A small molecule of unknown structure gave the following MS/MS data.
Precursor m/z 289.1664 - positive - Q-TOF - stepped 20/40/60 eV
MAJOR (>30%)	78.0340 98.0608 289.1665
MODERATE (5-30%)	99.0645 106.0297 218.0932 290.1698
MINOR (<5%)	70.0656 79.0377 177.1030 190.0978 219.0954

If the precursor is [M+H]+, then M = 289.1664 - 1.0073 = 288.1591 Da.
Tolerance 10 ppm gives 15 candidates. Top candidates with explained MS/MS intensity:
C15H20N4O2 +1.7 ppm, 91%
C12H21FN4O3 -2.2 ppm, 90%
C8H17FN10O +7.1 ppm, 90%
Equal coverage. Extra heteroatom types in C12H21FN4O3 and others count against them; C15H20N4O2 stands (+1.7 ppm, RDBE 8).
Annotated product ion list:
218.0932 C11H12N3O2+, loss of pyrrolidine (C4H9N)
106.0297 C6H4NO+, loss of C9H17N3O
98.0608 C5H8NO+, loss of C10H13N3O
78.0340 C5H4N+, loss of C10H17N3O2
The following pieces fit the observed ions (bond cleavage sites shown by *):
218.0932 *C(=O)N1CCN(C(=O)c2ccccn2)CC1
106.0297 *C(=O)c1ccccn1
98.0608 *C(=O)N1CCCC1
78.0340 *c1ccccn1
Verdict: O=C(c1ccccn1)N1CCN(C(=O)N2CCCC2)CC1 (formula C15H20N4O2).
